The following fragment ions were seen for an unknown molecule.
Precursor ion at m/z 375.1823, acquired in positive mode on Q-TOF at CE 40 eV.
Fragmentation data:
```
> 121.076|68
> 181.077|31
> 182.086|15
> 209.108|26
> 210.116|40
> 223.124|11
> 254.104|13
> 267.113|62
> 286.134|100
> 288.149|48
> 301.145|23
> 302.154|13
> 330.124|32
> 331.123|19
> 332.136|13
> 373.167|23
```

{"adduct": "[M+H]+", "formula": "C22H22N4O2", "smiles": "C1c2c(nc3ccccc3c2C(=O)O)C(=Cc2cc3n(n2)CCC3)CN1CC"}
